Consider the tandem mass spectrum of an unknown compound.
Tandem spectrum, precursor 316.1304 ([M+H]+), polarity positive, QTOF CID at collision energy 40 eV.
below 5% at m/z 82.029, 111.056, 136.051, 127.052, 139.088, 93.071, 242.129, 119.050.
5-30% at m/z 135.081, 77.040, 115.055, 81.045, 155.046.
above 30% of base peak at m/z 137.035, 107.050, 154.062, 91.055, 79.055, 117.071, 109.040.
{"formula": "C16H17N3O4", "name": "2-[(6-methoxypyridazin-3-yl)formamido]-2-phenylbutanoic acid", "smiles": "CCC(NC(=O)c1ccc(OC)nn1)(C(=O)O)c1ccccc1"}
